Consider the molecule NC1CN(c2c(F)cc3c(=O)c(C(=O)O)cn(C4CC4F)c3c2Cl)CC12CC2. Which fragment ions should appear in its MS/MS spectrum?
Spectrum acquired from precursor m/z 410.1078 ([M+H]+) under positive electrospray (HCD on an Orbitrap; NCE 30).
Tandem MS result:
59.0290  4 "C3H4F+"
69.0696  4 "C5H9+"
79.0540  4 "C6H7+"
95.0727  4 "C6H9N+"
96.0806  7 "C6H10N+"
254.0172  2
271.0443  3 "C12H10ClF2N2O+"
281.0286  78 "C13H8ClF2N2O+"
290.0617  37
293.1086  5
303.0696  2 "C16H13ClFN2O+"
315.0341  7 "C13H10ClF2N2O3+"
321.0600  2 "C16H12ClF2N2O+"
325.0189  2 "C14H8ClF2N2O3+"
347.0755  5 "C18H14ClF2N2O+"
349.0911  100 "C18H16ClF2N2O+"
393.0811  23 "C19H16ClF2N2O3+"
410.1078  15 "C19H19ClF2N3O3+"
